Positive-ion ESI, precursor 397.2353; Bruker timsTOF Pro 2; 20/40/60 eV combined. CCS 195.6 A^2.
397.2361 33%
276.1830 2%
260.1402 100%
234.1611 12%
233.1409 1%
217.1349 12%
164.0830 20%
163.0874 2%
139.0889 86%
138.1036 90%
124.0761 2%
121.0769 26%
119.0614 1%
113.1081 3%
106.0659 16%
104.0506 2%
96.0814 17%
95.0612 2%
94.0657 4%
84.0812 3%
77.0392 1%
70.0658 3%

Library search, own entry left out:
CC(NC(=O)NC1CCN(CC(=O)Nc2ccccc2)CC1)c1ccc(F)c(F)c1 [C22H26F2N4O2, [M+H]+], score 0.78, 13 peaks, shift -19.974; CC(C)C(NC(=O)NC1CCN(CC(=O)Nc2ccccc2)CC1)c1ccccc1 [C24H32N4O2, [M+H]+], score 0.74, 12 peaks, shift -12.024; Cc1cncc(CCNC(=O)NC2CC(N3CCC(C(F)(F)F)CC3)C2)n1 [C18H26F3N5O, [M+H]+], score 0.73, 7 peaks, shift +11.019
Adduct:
[M+H]+
What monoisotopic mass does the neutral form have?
396.2274
Write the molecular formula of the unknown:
C21H28N6O2
Q: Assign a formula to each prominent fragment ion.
260.1402 C14H18N3O2+; 139.0889 C7H11N2O+; 138.1036 C7H12N3+
Precursor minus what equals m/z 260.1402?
C7H11N3
Identify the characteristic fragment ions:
84.0812 = tetrahydropyridinium (piperidine type)
Ring/double-bond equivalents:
11
Structure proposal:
O=C(CN1CCC(NC(=O)NC2CCc3[nH]cnc3C2)CC1)Nc1ccccc1
